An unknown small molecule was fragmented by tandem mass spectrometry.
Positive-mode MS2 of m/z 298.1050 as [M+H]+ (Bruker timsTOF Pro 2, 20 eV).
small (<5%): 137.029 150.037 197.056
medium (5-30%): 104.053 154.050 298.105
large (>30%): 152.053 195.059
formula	C13H19N3OS2
smiles	C(NC(=O)N1CCSCC1)(c1nc(C)cs1)C1CC1
name	N-[cyclopropyl(4-methyl-1,3-thiazol-2-yl)methyl]thiomorpholine-4-carboxamide
